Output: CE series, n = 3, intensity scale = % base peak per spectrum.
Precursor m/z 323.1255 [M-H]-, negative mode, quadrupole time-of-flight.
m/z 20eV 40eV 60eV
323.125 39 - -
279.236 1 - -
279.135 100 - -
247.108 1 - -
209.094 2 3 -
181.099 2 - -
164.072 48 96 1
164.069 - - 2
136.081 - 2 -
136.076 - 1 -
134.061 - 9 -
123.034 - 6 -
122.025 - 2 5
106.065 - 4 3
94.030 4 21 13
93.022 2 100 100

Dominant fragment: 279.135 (C14H19N2O4-) at low energy, 93.022 (C5H3NO-) at high energy.
Q: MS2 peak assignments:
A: 279.135 C14H19N2O4-; 164.072 C9H10NO2-; 94.030 C5H4NO-; 93.022 C5H3NO-
Q: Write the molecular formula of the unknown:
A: C15H20N2O6
Q: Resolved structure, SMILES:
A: COCCC(NC(=O)c1ccnc(OC2CCOC2)c1)C(=O)O
Q: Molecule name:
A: 4-methoxy-2-{[2-(oxolan-3-yloxy)pyridin-4-yl]formamido}butanoic acid
